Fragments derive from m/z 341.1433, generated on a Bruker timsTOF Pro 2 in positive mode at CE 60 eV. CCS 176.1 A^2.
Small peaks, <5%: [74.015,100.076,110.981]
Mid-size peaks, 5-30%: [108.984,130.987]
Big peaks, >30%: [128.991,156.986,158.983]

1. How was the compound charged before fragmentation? [M+H]+
2. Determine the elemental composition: C17H22ClFN2O2
3. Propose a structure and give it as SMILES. O=C(c1cc(Cl)ccc1F)N1CCC(CN2CCOCC2)CC1
